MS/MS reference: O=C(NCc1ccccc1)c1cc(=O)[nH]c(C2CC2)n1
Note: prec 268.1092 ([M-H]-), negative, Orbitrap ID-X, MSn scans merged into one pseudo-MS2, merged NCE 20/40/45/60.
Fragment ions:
high [>30%] | 66.0348, 135.0562, 268.1090
mid [5-30%] | 133.0407
low [<5%] | 40.0191, 41.0031, 41.9984, 65.9985, 67.0300
